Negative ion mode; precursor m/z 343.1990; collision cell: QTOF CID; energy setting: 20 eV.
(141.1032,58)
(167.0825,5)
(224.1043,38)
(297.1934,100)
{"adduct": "[M+HCOO]-", "formula": "C14H26N4O3", "neutral_losses": "CH2O2 (formic acid from the adduct) to 297.1934", "smiles": "CCN(CC)C(=O)CNC(=O)NCC(=O)NC1CCCC1"}
